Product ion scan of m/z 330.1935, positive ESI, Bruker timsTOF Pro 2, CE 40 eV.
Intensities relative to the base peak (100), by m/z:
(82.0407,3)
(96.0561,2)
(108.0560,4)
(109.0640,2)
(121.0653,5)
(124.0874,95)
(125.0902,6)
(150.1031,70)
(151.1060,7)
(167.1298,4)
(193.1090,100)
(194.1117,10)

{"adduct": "[M+H]+", "neutral_mass": "329.1852", "precursor_ion": "C17H24N5O2+", "fragments": "193.1090 C9H13N4O+, 167.1298 C8H15N4+, 150.1031 C8H12N3+, 124.0874 C6H10N3+, 121.0653 C8H9O+, 108.0560 C5H6N3+, 82.0407 C3H4N3+", "formula": "C17H23N5O2", "rdbe": "9", "groups": "phenol, urea, benzene ring", "name": "1-[(1S)-1-(3-hydroxyphenyl)ethyl]-3-(1-{5H,6H,7H,8H-[1,2,4]triazolo[4,3-a]pyridin-3-yl}ethyl)urea", "smiles": "CC(NC(=O)NC(C)c1nnc2n1CCCC2)c1cccc(O)c1"}
